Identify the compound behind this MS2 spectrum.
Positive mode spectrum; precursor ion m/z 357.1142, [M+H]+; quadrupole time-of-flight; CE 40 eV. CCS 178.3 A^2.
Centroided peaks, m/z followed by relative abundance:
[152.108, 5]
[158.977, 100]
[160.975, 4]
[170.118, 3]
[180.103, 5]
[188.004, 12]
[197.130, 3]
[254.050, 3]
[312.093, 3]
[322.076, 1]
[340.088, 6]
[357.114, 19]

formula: C17H22Cl2N2O2
smiles: C1CC(C2OCCC2C(N)=O)CCN1Cc1c(Cl)cccc1Cl
